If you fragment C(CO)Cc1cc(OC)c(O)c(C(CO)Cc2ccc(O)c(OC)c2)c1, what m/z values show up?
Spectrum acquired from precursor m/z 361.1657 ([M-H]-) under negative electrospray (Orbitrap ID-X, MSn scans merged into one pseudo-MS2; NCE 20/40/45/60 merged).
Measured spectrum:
strong (>30%): 107.0503 135.0451 180.0788 361.1648
medium (5-30%): 121.0295 147.0451 166.0634 179.0711 192.0788 194.0580 328.1306 331.1542
